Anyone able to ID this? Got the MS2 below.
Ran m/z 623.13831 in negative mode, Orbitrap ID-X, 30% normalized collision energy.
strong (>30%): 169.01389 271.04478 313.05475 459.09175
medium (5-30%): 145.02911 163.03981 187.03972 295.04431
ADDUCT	[M-H]-
FORMULA	C31H28O14
SMILES	O=C(C=Cc1ccc(O)cc1)OCC1OC(OC(=O)c2cc(O)c(O)c(O)c2)C(OC(=O)C=Cc2ccc(O)cc2)C(O)C1O
